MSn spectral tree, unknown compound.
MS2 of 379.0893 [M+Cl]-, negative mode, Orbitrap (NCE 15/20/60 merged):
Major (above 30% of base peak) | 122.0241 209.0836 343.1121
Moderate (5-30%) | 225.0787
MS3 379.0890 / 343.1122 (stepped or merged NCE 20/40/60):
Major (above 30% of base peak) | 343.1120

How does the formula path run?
C18H20ClN2O3S-, minus ClH gives C18H19N2O3S-
{"formula": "C18H20N2O3S", "name": "3-methyl-N-[4-(pyrrolidin-1-ylsulfonyl)phenyl]benzamide", "smiles": "Cc1cccc(C(=O)Nc2ccc(S(=O)(=O)N3CCCC3)cc2)c1"}
